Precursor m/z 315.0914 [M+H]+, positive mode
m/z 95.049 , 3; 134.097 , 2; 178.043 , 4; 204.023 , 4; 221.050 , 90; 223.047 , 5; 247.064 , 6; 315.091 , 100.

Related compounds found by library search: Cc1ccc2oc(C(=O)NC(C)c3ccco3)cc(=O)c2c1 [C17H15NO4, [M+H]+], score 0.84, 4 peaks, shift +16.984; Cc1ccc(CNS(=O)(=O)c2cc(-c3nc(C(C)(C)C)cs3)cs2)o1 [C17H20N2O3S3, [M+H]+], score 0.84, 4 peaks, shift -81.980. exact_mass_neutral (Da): 314.0837. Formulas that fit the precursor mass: C15H14N4O2S (+1.2 ppm), C22H15Cl (-6.7 ppm), C7H19ClN8S2 (-6.8 ppm); 65 CHNOPSFCl formulas within 10 ppm. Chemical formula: C15H14N4O2S. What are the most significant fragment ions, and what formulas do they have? 247.064 C11H11N4OS+; 221.050 C9H9N4OS+; 204.023 C9H6N3OS+; 178.043 C8H8N3S+. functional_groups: amide, furan, thiazole, pyrimidine. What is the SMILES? Cc1nc(-c2ncccn2)sc1C(=O)NC(C)c1ccco1. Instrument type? Bruker timsTOF Pro 2. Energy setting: 20 eV. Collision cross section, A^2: 173.6.
